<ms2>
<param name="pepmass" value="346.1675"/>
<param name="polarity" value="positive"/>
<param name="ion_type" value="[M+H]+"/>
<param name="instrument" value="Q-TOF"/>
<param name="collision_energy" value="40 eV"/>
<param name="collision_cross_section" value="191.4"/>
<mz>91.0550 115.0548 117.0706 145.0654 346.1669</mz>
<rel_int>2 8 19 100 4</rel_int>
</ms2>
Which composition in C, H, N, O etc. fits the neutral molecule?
C20H19N5O
What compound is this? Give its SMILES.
O=C(c1ccc2c(c1)CCC2)N1CCn2c(nnc2-c2cccnc2)C1
